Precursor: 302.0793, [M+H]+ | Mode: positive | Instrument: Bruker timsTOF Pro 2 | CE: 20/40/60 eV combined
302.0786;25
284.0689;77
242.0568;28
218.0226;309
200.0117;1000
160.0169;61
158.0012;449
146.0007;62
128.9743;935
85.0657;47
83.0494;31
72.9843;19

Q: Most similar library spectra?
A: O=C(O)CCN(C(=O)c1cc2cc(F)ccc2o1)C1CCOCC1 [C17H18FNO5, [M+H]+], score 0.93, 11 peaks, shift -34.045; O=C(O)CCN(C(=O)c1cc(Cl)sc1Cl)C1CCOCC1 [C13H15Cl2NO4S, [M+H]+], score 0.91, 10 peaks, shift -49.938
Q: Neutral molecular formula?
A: C13H16ClNO5
Q: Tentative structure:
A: O=C(O)CCN(C(=O)c1ccc(Cl)o1)C1CCOCC1
